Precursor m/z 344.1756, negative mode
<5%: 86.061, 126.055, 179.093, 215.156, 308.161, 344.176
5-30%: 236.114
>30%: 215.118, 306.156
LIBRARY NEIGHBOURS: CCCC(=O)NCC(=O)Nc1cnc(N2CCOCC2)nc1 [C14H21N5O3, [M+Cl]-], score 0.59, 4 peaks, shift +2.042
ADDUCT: [M-H]-
CANDIDATE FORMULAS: C13H29ClFN3O4 (-0.5 ppm), C16H28ClN3O3 (+2.8 ppm), C22H23N3O (-3.6 ppm); 16 CHNOPSFCl formulas within 5 ppm
FORMULA: C22H23N3O
PRECURSOR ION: C22H22N3O-
INSTRUMENT: Orbitrap ID-X
COLLISION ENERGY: 30% (normalized)
